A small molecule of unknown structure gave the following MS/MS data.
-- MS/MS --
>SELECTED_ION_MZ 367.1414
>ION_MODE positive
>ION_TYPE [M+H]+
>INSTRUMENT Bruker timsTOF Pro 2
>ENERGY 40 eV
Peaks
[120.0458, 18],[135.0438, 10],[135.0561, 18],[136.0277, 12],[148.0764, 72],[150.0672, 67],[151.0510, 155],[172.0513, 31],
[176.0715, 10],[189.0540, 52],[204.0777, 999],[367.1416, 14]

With [M+H]+ as the ion type, we get M = 367.1414 - 1.0073 = 366.1341.
Formula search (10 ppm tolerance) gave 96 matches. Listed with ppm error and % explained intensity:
C16H19FN4O5 +0.5 ppm, 100%
C17H23N2O5P -0.9 ppm, 100%
C19H18N4O4 +3.6 ppm, 100%
Equal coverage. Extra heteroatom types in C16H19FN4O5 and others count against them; C19H18N4O4 stands (+3.6 ppm, RDBE 13).
Peak-by-peak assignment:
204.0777 C10H10N3O2+, loss of C9H9NO2
172.0513 C9H6N3O+, loss of C10H13NO3
151.0510 C7H7N2O2+, loss of C12H12N2O2
150.0672 C7H8N3O+, loss of C12H11NO3
148.0764 C9H10NO+, loss of C10H9N3O3
Which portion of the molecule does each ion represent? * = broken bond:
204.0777 *CCc1nc(-c2ccc(OC)nc2)no1
172.0513 *CCc1nc(-c2ccc(*)nc2)no1
Correct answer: COc1ccc(-c2noc(CCN3C(=O)C(C)Oc4ccccc43)n2)cn1 with formula C19H18N4O4
